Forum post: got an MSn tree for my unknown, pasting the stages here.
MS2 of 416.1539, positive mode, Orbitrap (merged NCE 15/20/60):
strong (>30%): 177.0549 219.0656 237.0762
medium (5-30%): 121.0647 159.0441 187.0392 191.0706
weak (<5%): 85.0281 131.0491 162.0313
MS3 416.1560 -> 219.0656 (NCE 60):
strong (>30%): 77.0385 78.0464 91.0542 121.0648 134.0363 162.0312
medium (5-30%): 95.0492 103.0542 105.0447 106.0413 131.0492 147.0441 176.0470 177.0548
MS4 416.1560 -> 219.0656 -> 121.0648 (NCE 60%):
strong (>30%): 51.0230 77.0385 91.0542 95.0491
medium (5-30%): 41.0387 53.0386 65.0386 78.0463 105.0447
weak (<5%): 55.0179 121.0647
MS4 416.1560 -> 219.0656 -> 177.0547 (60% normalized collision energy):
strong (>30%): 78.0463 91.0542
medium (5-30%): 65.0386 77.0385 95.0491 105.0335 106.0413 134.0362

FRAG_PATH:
C18H26NO10+ -(C6H15NO6)-> C12H11O4+ -(C4H2O3)-> C8H9O+
C18H26NO10+ -(C6H15NO6)-> C12H11O4+ -(C2H2O)-> C10H9O3+
{"adduct": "[M+NH4]+", "formula": "C18H22O10", "smiles": "COc1cc2occc2c(OC2OC(CO)C(O)C(O)C2O)c1CCC(=O)O"}
